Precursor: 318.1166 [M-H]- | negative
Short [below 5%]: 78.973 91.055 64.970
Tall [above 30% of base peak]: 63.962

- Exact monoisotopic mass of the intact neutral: 319.1242
- Possible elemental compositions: C17H21NO3S (-1.1 ppm), C15H15F2N5O (-1.8 ppm), C10H21N7OS2 (-3.2 ppm), C10H24ClFN3O3P (+3.4 ppm), C17H19ClFN3 (-4.0 ppm); 20 CHNOPSFCl formulas within 5 ppm
- What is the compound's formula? C17H21NO3S
- Structural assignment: c1cccc(CC(O)CNS(=O)(=O)Cc2cccc(C)c2)c1
- Instrument: Orbitrap ID-X
- CE: 60% (normalized)
